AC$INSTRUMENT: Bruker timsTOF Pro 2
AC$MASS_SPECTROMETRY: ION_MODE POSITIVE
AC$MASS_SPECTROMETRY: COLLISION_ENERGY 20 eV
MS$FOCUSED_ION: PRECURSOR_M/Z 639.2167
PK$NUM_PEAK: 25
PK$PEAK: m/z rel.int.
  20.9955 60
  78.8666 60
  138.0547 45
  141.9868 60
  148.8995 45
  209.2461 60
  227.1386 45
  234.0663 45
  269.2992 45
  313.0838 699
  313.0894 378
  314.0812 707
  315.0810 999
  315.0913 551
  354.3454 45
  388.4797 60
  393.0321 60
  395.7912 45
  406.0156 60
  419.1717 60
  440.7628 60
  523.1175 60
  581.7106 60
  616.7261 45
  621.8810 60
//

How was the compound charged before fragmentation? [2M+H]+
Which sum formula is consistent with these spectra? C17H18FNO2S
Assigned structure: CN(Cc1cccc(F)c1)C(=O)Cc1ccc(S(C)=O)cc1
